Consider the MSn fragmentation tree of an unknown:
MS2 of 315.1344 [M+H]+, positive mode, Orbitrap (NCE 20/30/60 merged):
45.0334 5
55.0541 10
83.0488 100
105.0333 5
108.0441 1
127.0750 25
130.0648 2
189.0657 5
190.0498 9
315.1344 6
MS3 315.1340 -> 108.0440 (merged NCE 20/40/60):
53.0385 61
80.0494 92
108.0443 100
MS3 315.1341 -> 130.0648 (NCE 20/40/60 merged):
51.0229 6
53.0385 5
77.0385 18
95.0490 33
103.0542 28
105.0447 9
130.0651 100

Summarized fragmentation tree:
C17H19N2O4+ -(C11H13NO3)-> C6H6NO+
C17H19N2O4+ -(C8H11NO4)-> C9H8N+
formula	C17H18N2O4
smiles	n1oc(-c2ccccc2)cc1C(=O)N1CCC2(CC1)OCCO2
